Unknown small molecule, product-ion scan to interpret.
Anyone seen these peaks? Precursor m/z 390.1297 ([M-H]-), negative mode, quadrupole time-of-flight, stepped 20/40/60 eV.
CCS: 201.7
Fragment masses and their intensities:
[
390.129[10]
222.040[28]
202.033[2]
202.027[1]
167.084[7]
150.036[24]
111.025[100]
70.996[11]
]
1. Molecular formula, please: C19H22FN3O3S
2. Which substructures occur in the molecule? amide; lactam; benzene ring; thiazole; aryl fluoride
3. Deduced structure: Cc1nc(COc2ccc(F)cc2)sc1C(=O)NC1CCN(C(C)C)C1=O
4. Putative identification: 2-[(4-fluorophenoxy)methyl]-4-methyl-N-[2-oxo-1-(propan-2-yl)pyrrolidin-3-yl]-1,3-thiazole-5-carboxamide
